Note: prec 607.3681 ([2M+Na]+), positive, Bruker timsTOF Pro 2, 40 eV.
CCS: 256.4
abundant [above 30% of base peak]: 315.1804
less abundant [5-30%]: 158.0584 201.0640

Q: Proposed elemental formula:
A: C15H24N4O2
Q: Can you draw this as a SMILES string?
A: Cc1cc(C)[nH]c(=O)c1CNC(=O)N1CCN(CC)CC1
